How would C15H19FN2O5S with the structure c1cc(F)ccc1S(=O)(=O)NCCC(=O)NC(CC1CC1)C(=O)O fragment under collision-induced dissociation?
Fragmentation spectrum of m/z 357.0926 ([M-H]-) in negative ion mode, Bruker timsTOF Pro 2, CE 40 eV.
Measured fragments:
HIGH (over 30%): m/z 174.003 [C6H5FNO2S-]
MID (5 to 30%): m/z 110.041,128.072 [C6H10NO2-],138.092 [C8H12NO-],182.082 [C9H12NO3-]
